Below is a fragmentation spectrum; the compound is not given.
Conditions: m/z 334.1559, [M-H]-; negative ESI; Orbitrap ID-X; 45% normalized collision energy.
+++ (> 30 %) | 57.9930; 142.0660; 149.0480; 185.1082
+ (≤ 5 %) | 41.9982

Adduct [M-H]- -> M = 334.1559 + 1.0073 = 335.1632 Da
Only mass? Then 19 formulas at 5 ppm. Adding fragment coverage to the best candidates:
C20H21N3O2 -0.6 ppm, 100%
C17H22FN3O3 -4.0 ppm, 100%
C8H24F2N7O3P -4.3 ppm, 100%
Rather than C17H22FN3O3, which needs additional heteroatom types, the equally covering C20H21N3O2 is selected (-0.6 ppm, RDBE 12).
Going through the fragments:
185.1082 C12H13N2-, loss of C8H7NO2
149.0480 C8H7NO2-, loss of C12H13N2
142.0660 C10H8N-, loss of C10H12N2O2
57.9930 CNO2-, loss of C19H20N2
Observed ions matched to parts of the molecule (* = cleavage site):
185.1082 *n1c2c(c3ccccc31)CN(C)CC2
149.0480 *Cc1ccc(C(=O)NO)cc1
57.9930 *C(=O)NO
Compound: Tubastatin A. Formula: C20H21N3O2. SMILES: CN1CCc2c(c3ccccc3n2Cc2ccc(C(=O)NO)cc2)C1.
